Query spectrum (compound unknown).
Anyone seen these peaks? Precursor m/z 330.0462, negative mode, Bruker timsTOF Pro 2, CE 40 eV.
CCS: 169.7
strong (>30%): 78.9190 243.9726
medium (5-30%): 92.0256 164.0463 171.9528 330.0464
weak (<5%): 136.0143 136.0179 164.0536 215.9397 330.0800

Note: [M-H]- assumed; M = 330.0462 + 1.0073 = 331.0535 Da.
Elemental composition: C12H18BrN3O3, +1.0 ppm, RDBE 5.
Subformula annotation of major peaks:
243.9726 C7H7BrN3O2-, loss of C5H10O
171.9528 C4H3BrN3-, loss of C8H14O3
164.0463 C7H6N3O2-, loss of C5H11BrO
78.9190 Br-, loss of C12H17N3O3; bromide
Which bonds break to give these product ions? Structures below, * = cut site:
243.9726 *Nc1nc(C(=O)OCC)ncc1Br
171.9528 *Nc1nc(*)ncc1Br
164.0463 *Nc1nc(C(=O)OCC)ncc1*
So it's CCOC(=O)c1ncc(Br)c(NCC(C)(C)CO)n1, which fits C12H18BrN3O3.
